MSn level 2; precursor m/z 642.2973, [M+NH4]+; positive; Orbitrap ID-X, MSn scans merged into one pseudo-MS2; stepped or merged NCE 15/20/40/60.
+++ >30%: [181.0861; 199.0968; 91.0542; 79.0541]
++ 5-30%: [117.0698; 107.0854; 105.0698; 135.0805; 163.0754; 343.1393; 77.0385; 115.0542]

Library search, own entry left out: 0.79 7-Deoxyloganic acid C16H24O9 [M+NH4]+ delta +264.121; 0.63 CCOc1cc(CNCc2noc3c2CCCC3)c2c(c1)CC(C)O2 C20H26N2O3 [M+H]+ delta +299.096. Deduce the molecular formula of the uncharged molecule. C27H44O16. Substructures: ester; alcohol; glycoside. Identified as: Kanokoside D. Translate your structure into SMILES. CC(C)CC(=O)OC1OC=C(COC2OC(COC3OC(CO)C(O)C(O)C3O)C(O)C(O)C2O)C2CC(O)C(CO)C12. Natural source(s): Valeriana officinalis, Valeriana fauriei.
